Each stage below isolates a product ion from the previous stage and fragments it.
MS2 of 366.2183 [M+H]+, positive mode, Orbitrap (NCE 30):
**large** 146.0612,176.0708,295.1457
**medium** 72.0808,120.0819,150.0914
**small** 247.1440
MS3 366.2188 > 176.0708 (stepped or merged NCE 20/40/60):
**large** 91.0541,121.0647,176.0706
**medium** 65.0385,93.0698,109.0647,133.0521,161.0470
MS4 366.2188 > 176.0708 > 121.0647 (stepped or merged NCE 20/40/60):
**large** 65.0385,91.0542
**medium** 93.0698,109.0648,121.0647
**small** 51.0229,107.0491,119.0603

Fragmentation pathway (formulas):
C19H29FN3O3+ -(C9H19FN2O)-> C10H10NO2+ -(C2HNO)-> C8H9O+
Q: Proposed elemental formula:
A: C19H28FN3O3
Q: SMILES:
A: COc1ccccc1C(CNC(=O)N1CCC(F)(CO)C1)N1CCCC1
